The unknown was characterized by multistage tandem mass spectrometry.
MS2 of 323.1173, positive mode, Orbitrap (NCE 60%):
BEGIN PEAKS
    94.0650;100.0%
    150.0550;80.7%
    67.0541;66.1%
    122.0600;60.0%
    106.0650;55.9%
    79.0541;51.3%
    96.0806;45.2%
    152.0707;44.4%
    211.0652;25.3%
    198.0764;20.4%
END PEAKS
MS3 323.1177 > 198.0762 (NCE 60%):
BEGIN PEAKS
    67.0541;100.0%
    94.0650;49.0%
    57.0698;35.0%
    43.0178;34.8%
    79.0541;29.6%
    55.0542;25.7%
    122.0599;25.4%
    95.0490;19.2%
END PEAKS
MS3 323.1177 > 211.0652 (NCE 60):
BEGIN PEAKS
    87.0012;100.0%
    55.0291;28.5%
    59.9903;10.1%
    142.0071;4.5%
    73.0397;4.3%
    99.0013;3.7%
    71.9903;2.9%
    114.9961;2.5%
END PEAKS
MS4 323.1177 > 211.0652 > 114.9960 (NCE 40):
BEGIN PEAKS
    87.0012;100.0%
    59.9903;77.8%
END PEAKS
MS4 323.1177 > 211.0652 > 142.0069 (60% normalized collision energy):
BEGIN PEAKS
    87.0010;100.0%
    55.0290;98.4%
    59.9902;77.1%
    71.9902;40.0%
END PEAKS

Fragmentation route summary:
C14H19N4O3S+ -(C6H8O2)-> C8H11N4OS+ -(C4H7N)-> C4H4N3OS+
Question: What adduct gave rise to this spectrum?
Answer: [M+H]+
Question: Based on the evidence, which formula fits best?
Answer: C14H18N4O3S
Question: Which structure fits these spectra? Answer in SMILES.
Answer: CCCc1nnc(NC(=O)c2coc(C3CCOCC3)n2)s1
